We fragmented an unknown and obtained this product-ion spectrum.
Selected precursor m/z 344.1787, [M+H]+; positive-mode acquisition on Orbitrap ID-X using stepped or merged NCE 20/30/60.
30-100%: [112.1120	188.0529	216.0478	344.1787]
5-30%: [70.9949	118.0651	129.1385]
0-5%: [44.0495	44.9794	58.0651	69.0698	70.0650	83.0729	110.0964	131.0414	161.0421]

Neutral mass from [M+H]+: 344.1787 - 1.0073 = 343.1714 Da.
Within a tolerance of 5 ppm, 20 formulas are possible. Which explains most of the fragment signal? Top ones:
C9H23F2N9OS 0.0 ppm, 95%
C11H21N9O4 -0.7 ppm, 89%
C19H25N3OS -1.2 ppm, 99%
C13H24F3N3O4 -1.4 ppm, 85%
Formula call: C19H25N3OS | -1.2 ppm | RDBE 9
Fragments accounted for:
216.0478 C12H10NOS+, loss of C7H16N2
188.0529 C11H10NS+, loss of C8H16N2O
129.1385 C7H17N2+, loss of C12H9NOS
112.1120 C7H14N+, loss of C12H12N2OS
58.0651 C3H8N+, loss of C16H18N2OS
Identified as c1(-c2ccc(C)cc2)nc(CC(=O)NCC2CCN(C)CC2)cs1 (molecular formula C19H25N3OS).
